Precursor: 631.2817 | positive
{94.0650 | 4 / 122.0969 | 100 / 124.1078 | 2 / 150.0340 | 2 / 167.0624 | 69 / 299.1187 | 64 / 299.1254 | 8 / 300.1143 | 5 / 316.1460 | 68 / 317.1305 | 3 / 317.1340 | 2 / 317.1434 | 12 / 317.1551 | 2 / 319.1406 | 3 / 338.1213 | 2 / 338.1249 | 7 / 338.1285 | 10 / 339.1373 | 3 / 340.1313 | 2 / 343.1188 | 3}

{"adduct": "[2M+H]+", "formula": "C17H18FN3O2", "smiles": "CCN(C(=O)CNc1ccc(F)c(C(N)=O)c1)c1ccccc1", "instrument": "Bruker timsTOF Pro 2", "collision_energy": "40 eV", "ccs": "247.1"}
